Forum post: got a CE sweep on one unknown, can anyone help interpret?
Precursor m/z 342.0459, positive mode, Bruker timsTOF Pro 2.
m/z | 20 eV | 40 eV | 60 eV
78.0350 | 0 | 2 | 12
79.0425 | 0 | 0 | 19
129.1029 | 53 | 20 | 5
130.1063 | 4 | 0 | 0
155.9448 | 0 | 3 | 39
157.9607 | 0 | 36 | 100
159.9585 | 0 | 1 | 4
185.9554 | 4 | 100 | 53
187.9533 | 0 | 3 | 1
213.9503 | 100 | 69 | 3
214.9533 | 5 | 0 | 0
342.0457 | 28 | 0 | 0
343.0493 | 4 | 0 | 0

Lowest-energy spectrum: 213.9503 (C7H5BrNO2+) on top. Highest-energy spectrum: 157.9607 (C5H5BrN+) on top.
Question: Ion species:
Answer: [M+H]+
Question: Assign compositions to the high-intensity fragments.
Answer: 213.9503 C7H5BrNO2+; 185.9554 C6H5BrNO+; 157.9607 C5H5BrN+; 155.9448 C5H3BrN+; 129.1029 C6H13N2O+; 79.0425 C5H5N+; 78.0350 C5H4N+
Question: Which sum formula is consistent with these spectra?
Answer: C13H16BrN3O3
Question: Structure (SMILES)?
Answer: O=C(Cn1cc(Br)ccc1=O)N1CCOC2CNCC21
Question: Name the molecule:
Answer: 1-{2-[(4aR,7aS)-octahydropyrrolo[3,4-b][1,4]oxazin-4-yl]-2-oxoethyl}-5-bromo-1,2-dihydropyridin-2-one
